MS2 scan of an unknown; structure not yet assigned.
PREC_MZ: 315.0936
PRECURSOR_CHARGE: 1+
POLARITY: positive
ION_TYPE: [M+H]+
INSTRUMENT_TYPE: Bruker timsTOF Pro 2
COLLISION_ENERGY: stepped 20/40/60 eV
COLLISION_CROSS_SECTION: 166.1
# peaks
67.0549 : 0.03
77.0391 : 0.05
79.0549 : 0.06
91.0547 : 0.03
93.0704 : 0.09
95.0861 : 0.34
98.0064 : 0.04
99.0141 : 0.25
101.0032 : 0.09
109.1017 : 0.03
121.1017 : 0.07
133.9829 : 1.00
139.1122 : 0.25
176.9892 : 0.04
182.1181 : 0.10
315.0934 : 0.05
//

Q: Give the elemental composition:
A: C14H19ClN2O2S
Q: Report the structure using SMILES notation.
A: O=C(Nc1ccsc1Cl)NC1CCCC12CCOCC2
